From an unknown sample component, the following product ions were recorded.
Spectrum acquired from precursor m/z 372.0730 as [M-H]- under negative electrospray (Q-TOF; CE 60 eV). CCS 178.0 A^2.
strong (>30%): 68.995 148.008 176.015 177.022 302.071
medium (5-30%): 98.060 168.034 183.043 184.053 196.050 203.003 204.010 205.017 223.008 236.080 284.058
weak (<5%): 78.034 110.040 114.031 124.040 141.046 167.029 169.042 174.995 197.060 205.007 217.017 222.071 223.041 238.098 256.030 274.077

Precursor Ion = C16H14ClF3N3O2-
Fragments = 302.071 C15H13ClN3O2-, 284.058 C15H11ClN3O-, 177.022 C9H6ClN2-, 98.060 C5H8NO-, 68.995 CF3-
Formula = C16H15ClF3N3O2
Groups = amide; alcohol; benzene ring; piperidine; pyrazole; trifluoromethyl; aryl chloride
Smiles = O=C(c1c[nH]nc1-c1cccc(Cl)c1)N1CCCC(O)(C(F)(F)F)C1
